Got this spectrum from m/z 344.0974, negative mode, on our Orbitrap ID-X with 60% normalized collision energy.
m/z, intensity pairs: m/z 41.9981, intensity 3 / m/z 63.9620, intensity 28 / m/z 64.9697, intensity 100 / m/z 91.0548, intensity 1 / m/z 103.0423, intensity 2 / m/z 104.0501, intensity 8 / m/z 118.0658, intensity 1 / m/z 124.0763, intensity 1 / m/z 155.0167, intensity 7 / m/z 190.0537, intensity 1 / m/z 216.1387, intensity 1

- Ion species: [M-H]-
- Predicted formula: C15H20FNO5S
- Translate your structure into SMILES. Cc1cc(C(=O)O)c(F)c(S(=O)(=O)NCC2CCOCC2C)c1
